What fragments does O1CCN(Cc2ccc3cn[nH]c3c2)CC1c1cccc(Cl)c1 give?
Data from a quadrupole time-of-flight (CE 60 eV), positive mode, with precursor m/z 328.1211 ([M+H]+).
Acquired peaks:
77.039 248 C6H5+
102.047 34 C8H6+
103.055 130 C8H7+
104.050 109
105.045 29
131.061 999 C8H7N2+
CCS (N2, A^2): 184.3
